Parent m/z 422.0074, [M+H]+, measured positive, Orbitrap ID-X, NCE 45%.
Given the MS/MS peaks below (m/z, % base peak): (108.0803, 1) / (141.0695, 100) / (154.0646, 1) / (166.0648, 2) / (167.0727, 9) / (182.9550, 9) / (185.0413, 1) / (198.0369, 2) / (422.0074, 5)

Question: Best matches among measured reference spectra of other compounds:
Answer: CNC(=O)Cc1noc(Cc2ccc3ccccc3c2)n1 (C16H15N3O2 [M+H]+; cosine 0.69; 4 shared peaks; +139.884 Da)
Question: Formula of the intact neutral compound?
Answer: C19H12BrN5S
Question: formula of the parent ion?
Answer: C19H13BrN5S+
Question: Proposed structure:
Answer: Brc1cncc(-c2nnc3sc(Cc4cccc5ccccc45)nn23)c1
